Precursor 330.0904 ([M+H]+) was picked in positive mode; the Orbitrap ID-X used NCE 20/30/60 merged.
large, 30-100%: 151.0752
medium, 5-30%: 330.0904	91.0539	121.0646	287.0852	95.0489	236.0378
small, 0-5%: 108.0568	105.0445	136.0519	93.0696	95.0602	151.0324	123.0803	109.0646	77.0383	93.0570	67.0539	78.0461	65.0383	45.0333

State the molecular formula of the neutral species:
C16H15N3O3S
What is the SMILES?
COc1cc(CSc2nc(=O)n3ccccc3n2)cc(OC)c1
